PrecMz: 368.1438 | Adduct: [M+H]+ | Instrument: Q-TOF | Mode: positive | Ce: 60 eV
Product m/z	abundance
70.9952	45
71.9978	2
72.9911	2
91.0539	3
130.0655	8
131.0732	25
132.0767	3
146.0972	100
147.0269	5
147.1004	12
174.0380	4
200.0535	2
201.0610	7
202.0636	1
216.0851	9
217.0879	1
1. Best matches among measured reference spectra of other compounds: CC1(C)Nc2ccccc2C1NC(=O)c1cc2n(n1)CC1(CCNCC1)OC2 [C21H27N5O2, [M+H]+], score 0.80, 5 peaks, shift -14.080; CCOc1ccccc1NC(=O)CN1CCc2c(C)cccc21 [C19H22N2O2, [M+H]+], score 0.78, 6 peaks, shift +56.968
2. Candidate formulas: C12H25F4N3OS2 (-2.7 ppm), C14H20F3N3O5 (+2.8 ppm), C20H21N3O2S (+2.9 ppm), C25H21NS (-8.0 ppm), C19H20F3NO3 (-8.2 ppm); 84 CHNOPSFCl formulas within 10 ppm
3. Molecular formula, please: C20H21N3O2S
4. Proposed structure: c1cc(-c2nc(Cn3cc(C(=O)NC)ccc3=O)cs2)ccc1C(C)C
